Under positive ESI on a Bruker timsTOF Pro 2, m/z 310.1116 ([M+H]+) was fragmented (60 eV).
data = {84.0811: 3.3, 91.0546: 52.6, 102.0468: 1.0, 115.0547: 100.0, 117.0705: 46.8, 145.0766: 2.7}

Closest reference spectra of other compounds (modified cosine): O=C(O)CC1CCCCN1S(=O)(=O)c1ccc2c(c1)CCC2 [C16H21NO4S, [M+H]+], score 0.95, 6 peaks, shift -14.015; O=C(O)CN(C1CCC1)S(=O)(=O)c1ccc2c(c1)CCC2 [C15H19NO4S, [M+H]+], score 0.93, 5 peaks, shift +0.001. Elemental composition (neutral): C15H19NO4S. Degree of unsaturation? 7. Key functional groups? carboxylic acid, sulfonamide, benzene ring, pyrrolidine. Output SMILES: c12cc(S(=O)(=O)N3CCC(C)C3C(=O)O)ccc1CCC2.
